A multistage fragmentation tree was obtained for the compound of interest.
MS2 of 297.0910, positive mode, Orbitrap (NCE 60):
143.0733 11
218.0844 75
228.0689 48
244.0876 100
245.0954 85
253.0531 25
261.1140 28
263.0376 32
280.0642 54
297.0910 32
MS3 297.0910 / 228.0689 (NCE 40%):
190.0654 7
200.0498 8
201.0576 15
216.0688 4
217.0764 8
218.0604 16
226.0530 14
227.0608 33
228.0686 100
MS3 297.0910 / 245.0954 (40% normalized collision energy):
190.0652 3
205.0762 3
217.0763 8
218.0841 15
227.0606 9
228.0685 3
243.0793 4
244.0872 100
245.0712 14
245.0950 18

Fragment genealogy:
C16H14ClN4+, minus ClH6N2 gives C16H8N2+
C16H14ClN4+, minus ClH3N gives C16H11N3+
{"adduct": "[M+H]+", "formula": "C16H13ClN4", "smiles": "Nc1ccc(-c2cnc(N)c(-c3ccc(Cl)cc3)c2)cn1"}
